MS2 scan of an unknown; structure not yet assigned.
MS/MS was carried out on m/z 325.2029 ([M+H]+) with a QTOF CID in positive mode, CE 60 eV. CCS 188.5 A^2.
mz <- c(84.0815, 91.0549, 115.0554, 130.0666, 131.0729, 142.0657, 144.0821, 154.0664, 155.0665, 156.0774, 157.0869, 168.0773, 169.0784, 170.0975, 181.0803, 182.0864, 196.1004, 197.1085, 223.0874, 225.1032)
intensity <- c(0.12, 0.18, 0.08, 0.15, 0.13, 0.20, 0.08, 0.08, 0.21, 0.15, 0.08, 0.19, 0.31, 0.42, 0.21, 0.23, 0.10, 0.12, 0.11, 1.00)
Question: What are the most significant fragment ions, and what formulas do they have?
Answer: 225.1032 C14H13N2O+; 223.0874 C14H11N2O+; 197.1085 C13H13N2+; 196.1004 C13H12N2+; 182.0864 C12H10N2+; 169.0784 C11H9N2+; 91.0549 C7H7+; 84.0815 C5H10N+
Question: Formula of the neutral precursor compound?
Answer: C19H24N4O
Question: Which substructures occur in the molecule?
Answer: amide, primary amine, benzene ring, pyrrolidine, pyrazole
Question: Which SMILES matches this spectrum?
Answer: Cc1ccccc1-n1nc(C(=O)N2CCCC2CN)c2c1CCC2
